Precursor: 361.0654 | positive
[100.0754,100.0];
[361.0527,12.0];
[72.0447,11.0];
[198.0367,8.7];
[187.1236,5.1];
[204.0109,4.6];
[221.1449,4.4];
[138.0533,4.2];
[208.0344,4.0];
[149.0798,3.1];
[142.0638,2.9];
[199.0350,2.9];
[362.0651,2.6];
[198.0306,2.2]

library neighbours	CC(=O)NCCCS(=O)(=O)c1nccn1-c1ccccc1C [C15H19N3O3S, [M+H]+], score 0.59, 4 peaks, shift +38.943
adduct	[M+Na]+
formula	C15H18N2O3S2
fragments	100.0754 C5H10NO+; 72.0447 C3H6NO+
smiles	CC(=O)NCCCS(=O)(=O)c1nc(-c2ccc(C)cc2)cs1
instrument	Bruker timsTOF Pro 2
collision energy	40 eV
ccs	179.0
